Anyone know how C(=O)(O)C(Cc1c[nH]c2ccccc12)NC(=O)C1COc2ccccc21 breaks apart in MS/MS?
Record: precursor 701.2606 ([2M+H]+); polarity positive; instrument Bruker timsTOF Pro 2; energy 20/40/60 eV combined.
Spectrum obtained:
strong (>30%): 188.073 305.128 351.132
medium (5-30%): 119.047 119.052 130.066 144.084 146.062 159.093 170.063 189.068
weak (<5%): 146.066 205.096 215.084
